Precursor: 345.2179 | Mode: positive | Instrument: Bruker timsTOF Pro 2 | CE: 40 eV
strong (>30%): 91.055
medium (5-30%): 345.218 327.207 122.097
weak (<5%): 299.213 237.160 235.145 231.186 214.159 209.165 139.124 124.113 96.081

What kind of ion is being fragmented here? [M+H]+. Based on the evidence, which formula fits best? C20H28N2O3. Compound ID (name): 5-{8-benzyl-2,8-diazaspiro[4.5]decan-2-yl}-5-oxopentanoic acid. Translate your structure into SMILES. O=C(O)CCCC(=O)N1CCC2(CCN(Cc3ccccc3)CC2)C1.
